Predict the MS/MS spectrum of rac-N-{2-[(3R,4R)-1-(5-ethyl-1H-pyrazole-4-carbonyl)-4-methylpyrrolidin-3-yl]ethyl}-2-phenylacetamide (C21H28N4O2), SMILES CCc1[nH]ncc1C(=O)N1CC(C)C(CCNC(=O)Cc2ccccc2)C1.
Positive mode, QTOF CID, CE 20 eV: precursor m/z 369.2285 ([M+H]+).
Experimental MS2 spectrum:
strong (>30%): 247.1813 [C15H23N2O+] 369.2287 [C21H29N4O2+]
medium (5-30%): 123.0556 [C6H7N2O+] 273.1601 [C16H21N2O2+]
weak (<5%): 112.1126 [C7H14N+] 155.1187 [C8H15N2O+]
Collision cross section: 190.1
